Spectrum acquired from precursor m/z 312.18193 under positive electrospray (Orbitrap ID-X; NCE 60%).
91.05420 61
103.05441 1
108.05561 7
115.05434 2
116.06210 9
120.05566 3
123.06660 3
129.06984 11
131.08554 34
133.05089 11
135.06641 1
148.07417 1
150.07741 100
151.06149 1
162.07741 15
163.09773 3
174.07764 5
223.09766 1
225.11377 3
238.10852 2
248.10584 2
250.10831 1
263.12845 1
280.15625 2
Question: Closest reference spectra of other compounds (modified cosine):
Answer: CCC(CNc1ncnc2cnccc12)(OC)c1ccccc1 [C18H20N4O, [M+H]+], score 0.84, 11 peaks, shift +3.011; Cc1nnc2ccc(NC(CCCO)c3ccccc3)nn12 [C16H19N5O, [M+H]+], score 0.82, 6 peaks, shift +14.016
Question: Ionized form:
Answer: [M+H]+
Question: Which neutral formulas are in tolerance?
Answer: C17H21N5O (+0.1 ppm), C14H30FNOS2 (-2.0 ppm), C9H25N7O3S (+2.2 ppm); 9 CHNOPSFCl formulas within 5 ppm
Question: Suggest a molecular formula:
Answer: C17H21N5O
Question: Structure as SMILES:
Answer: CCC(CNc1ncnc2c1ncn2C)(OC)c1ccccc1
